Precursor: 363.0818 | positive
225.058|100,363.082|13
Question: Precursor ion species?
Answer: [M+H]+
Question: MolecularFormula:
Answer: C17H13ClF2N4O
Question: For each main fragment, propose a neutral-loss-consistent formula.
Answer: 225.058 C9H7F2N4O+
Question: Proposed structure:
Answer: O=C(c1ccc2nnc(C(F)F)n2c1)N1CCC1c1ccc(Cl)cc1
Question: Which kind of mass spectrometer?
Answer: Orbitrap ID-X
Question: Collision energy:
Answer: 20% (normalized)
